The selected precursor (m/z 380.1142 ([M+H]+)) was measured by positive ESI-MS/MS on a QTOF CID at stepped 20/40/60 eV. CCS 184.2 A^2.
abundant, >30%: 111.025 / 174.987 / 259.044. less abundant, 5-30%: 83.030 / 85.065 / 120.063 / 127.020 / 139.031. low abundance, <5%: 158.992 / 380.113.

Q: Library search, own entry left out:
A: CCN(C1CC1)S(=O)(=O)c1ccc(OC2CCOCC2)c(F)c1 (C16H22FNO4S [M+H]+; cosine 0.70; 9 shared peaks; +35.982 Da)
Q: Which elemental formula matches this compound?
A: C16H20F3NO4S
Q: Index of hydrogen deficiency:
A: 6
Q: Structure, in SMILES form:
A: O=S(=O)(c1ccc(OC2CCOCC2)c(F)c1)N(CC(F)F)C1CC1
Q: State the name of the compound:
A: N-cyclopropyl-N-(2,2-difluoroethyl)-3-fluoro-4-(oxan-4-yloxy)benzene-1-sulfonamide
